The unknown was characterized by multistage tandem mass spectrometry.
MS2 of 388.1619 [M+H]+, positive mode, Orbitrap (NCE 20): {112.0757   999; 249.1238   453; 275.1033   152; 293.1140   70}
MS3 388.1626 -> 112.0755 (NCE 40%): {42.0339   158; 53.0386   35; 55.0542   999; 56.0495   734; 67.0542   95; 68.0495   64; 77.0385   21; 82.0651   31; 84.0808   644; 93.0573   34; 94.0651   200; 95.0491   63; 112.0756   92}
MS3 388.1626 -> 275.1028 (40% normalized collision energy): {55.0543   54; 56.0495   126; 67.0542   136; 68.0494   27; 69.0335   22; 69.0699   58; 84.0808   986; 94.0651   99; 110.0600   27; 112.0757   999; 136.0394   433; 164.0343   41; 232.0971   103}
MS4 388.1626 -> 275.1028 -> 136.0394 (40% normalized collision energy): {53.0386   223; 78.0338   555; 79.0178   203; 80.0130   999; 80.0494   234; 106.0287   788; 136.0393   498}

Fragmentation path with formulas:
C18H22N5O5+ -(C12H12N4O4)-> C6H10NO+
C18H22N5O5+ -(C4H7N3O)-> C14H15N2O4+ -(C7H9NO2)-> C7H6NO2+
Formula	C18H21N5O5
Smiles	C(NC(=O)N1CCC(C(=O)Nc2ccc3c(c2)OCO3)CC1)c1nc(C)no1
